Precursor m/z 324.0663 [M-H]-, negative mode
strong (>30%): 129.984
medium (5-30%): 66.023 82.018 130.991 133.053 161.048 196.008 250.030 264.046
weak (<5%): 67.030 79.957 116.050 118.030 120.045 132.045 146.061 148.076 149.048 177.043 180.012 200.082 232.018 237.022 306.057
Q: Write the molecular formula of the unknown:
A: C13H15N3O5S
Q: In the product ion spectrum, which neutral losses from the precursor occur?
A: C2H4O2 (acetic acid) to 264.046
Q: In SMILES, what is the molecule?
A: COc1ccc(CCC(=O)O)cc1NS(=O)(=O)c1cn[nH]c1
Q: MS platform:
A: Bruker timsTOF Pro 2
Q: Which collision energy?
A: 40 eV
Q: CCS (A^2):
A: 163.8
